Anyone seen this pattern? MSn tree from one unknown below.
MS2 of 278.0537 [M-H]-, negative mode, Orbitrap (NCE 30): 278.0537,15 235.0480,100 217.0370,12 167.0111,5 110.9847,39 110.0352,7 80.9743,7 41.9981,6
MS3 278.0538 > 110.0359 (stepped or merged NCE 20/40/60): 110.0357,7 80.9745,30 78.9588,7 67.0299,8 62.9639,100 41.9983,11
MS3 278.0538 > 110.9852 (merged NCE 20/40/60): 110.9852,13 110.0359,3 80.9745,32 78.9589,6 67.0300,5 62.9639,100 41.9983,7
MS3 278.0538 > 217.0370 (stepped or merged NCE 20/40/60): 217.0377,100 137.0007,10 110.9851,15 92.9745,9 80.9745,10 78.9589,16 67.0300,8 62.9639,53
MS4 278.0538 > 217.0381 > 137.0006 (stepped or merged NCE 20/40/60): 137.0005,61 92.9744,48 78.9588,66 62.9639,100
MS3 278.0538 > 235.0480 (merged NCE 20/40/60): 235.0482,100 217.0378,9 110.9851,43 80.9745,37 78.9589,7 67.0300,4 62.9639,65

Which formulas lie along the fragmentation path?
C8H13N3O6P- -(C4H9O5P)-> C4H4N3O-
C8H13N3O6P- -(C7H9N3O2)-> CH4O4P-
C8H13N3O6P- -(CH3NO2)-> C7H10N2O4P- -(C4H4N2)-> C3H6O4P-
C8H13N3O6P- -(CHNO)-> C7H12N2O5P-
Elemental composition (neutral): C8H14N3O6P
Class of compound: Pyrimidines and pyrimidine derivatives
What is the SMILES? Nc1ccn(CC(CO)OCP(=O)(O)O)c(=O)n1
Molecule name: Cidofovir
